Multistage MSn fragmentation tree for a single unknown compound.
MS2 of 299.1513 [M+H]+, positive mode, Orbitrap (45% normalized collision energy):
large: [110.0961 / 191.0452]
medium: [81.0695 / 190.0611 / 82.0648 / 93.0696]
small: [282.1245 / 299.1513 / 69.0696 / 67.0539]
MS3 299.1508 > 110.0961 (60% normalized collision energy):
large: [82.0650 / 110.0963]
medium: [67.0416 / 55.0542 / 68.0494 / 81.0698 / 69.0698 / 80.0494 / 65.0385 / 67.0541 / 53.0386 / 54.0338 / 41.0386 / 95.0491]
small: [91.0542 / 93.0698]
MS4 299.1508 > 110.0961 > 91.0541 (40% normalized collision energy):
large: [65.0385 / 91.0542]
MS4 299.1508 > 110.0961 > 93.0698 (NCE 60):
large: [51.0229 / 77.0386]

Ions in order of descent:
C16H19N4O2+ -(C9H7N3O2)-> C7H12N+ -(H5N)-> C7H7+
C16H19N4O2+ -(C9H7N3O2)-> C7H12N+ -(H3N)-> C7H9+
Question: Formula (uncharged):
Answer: C16H18N4O2
Question: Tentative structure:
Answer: O=C(NC12CCCC1NCC2)c1coc(-c2ccccn2)n1
